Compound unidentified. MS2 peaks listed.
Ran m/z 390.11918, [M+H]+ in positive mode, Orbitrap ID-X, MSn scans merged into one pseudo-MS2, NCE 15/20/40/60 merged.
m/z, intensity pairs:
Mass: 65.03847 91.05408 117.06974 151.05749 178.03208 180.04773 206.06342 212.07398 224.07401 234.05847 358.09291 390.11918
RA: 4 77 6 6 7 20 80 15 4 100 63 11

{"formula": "C20H23NO3S2", "smiles": "COC(=O)c1c(NC(=O)C(C)SCc2ccccc2)sc2c1CCCC2", "name": "methyl 2-{[2-(benzylsulfanyl)propanoyl]amino}-4,5,6,7-tetrahydro-1-benzothiophene-3-carboxylate"}
